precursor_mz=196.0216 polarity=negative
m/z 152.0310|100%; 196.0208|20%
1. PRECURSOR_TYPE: [M-H]-
2. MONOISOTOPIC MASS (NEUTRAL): 197.0288
3. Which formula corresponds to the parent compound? C9H5F2NO2
4. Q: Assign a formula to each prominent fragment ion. 152.0310 C8H4F2N-
5. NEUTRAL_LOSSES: CO2 (carbon dioxide) to 152.0310
6. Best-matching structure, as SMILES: c1c(C(=O)O)[nH]c2c(F)ccc(F)c12
7. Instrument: Orbitrap ID-X
8. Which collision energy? 15% (normalized)
